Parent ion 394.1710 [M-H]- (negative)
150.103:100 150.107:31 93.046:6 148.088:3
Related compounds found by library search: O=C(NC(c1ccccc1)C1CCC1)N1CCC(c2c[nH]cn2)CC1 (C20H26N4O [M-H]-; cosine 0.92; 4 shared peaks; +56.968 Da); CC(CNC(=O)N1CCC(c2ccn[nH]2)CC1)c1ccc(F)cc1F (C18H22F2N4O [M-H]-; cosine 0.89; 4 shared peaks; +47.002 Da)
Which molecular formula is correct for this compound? C21H25N5OS
Q: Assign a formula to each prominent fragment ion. 150.103 C8H12N3-; 148.088 C8H10N3-; 93.046 C5H5N2-
Degrees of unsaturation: 12
Structure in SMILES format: C(C)(NC(=O)N1CCC(c2ccn[nH]2)CC1)c1sc(-c2ccccc2)nc1C
Instrument: Bruker timsTOF Pro 2
CE: 40 eV
Collision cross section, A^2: 203.0
